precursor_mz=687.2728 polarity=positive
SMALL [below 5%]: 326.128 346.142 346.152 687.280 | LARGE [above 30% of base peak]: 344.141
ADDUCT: [2M+H]+
FORMULA: C18H18FN3O3
PRECURSOR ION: C36H37F2N6O6+
FRAGMENTS: 344.141 C18H19FN3O3+
INSTRUMENT: Bruker timsTOF Pro 2
COLLISION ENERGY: 20 eV
CCS: 236.7
